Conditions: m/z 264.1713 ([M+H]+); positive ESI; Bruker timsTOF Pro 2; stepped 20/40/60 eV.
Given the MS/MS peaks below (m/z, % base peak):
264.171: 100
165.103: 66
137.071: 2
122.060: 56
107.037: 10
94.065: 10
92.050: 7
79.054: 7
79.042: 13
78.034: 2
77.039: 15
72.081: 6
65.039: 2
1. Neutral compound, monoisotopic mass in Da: 263.1634
2. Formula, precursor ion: C14H22N3O2+
3. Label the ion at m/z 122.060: C7H8NO+
4. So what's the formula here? C14H21N3O2
5. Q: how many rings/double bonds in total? 6
6. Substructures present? lactam, methoxy, secondary amine, pyridine
7. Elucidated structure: C1CC(NCc2cccc(OC)n2)C(=O)N1C(C)C
